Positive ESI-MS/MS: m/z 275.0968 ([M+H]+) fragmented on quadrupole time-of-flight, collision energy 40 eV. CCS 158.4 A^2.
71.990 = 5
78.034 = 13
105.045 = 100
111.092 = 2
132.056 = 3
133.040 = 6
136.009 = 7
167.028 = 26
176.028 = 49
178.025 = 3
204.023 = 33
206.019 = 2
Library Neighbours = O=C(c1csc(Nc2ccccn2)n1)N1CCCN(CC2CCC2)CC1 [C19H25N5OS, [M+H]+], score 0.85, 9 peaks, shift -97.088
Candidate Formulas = C13H14N4OS (+2.5 ppm), C11H19N2O2PS (-3.5 ppm), C18H11FN2 (-4.0 ppm), C7H17Cl2FN6 (+7.1 ppm); 32 CHNOPSFCl formulas within 10 ppm
Formula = C13H14N4OS
Fragments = 204.023 C9H6N3OS+; 176.028 C8H6N3S+; 167.028 C7H7N2OS+
Rdbe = 9
Smiles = O=C(c1csc(Nc2ccccn2)n1)N1CCCC1
